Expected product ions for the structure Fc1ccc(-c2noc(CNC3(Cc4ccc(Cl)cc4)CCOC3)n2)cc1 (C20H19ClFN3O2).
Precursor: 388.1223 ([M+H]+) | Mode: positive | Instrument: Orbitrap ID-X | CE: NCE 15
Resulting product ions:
125.0152:15 137.0509:10 151.0307:4 165.0459:3 177.0465:71 194.0723:41 195.0570:12 224.0837:100 388.1219:9
